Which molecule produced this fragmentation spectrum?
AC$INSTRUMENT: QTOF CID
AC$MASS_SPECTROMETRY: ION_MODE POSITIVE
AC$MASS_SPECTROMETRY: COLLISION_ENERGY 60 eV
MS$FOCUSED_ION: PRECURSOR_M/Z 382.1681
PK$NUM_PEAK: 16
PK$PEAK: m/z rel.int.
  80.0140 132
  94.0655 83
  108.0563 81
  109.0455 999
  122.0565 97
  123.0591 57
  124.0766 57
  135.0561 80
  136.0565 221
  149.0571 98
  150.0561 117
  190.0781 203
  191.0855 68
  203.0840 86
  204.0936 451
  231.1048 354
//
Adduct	[M+H]+
Formula	C20H20FN5O2
Smiles	O=C(c1onc2c1CCCC2)N1CCn2c(Cc3cccc(F)c3)nnc2C1
